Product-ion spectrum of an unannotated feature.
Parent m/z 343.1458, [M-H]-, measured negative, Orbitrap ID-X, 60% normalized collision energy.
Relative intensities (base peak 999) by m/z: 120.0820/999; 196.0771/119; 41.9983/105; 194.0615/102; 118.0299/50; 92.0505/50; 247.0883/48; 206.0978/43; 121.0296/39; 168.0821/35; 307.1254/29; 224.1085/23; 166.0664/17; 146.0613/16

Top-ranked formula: C22H20N2O2
Propose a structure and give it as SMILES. Cc1cccc(C)c1NC(=O)c1ccccc1NC(=O)c1ccccc1
Compound: 2-benzamido-N-(2,6-dimethylphenyl)benzamide
